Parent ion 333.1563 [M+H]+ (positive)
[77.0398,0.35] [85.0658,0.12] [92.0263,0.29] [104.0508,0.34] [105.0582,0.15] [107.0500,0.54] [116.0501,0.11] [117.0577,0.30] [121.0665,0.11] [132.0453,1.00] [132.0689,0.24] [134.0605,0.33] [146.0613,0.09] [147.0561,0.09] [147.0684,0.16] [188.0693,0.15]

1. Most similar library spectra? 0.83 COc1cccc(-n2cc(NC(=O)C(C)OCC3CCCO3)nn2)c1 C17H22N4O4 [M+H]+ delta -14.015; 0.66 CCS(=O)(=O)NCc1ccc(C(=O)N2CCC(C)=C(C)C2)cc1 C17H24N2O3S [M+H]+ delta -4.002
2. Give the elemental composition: C16H20N4O4
3. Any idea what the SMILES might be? c1(-n2cc(NC(=O)COCC3CCCO3)nn2)cccc(OC)c1
4. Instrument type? Bruker timsTOF Pro 2
5. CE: 60 eV
6. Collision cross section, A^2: 179.7
